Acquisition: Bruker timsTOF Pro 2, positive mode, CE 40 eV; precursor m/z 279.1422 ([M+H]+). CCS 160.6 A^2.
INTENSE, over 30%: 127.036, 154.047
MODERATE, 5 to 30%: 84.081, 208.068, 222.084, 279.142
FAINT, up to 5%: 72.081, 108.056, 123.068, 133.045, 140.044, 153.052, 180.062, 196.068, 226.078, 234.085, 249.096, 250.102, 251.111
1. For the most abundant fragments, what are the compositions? 222.084 C11H10F2N3+, 208.068 C10H8F2N3+, 127.036 C7H5F2+, 84.081 C5H10N+, 72.081 C4H10N+
2. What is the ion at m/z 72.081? C4H10N+
3. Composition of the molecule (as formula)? C14H16F2N4
4. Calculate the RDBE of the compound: 8
5. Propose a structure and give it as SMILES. CCN1CCn2c(Cc3c(F)cccc3F)nnc2C1
